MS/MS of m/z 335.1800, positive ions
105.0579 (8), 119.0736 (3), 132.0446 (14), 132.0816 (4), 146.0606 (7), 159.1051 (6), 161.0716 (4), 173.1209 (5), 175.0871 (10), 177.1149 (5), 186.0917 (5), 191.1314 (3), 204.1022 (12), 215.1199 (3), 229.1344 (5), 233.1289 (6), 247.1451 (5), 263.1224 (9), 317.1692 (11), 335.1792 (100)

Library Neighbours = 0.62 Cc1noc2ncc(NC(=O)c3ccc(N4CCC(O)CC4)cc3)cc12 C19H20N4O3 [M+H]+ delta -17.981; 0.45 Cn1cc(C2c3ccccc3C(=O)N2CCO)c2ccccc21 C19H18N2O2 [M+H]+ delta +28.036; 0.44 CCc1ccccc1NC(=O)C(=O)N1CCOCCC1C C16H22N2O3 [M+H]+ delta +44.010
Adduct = [M+H]+
Neutral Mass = 334.1715
Formula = C18H26N2O2S
Smiles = CCCC1SCCN1C(=O)c1ccc(N2CCC(O)CC2)cc1
Instrument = Bruker timsTOF Pro 2
Collision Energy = stepped 20/40/60 eV
Ccs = 191.6
